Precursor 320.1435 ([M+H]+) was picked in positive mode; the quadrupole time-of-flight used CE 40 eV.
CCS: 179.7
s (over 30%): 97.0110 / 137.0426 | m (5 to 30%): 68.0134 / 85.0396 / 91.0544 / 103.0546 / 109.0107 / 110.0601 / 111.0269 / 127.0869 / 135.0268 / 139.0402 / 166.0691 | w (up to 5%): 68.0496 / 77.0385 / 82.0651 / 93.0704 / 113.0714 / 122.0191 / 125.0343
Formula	C16H21N3O2S
Smiles	CC(C)c1cc(NC(=O)CN2CCCC2c2cccs2)on1
